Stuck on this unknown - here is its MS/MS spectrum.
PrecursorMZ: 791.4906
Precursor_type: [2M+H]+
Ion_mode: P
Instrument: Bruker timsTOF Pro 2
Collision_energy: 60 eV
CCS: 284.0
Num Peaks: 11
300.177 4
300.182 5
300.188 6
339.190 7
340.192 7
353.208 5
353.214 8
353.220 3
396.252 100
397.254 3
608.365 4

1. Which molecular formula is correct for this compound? C21H29N7O
2. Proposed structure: N1(c2nccc(C3CN(C)CC34CN(C(=O)Cc3cncn3C)C4)n2)CCCC1
